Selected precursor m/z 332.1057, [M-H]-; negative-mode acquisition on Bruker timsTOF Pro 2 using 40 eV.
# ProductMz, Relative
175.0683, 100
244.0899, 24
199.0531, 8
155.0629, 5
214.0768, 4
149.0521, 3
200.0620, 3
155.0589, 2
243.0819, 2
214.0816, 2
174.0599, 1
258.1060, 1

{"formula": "C16H16FN3O4", "smiles": "Cc1nc2cc(F)cc(C(=O)N3CCOC(C(=O)O)C3)c2nc1C"}
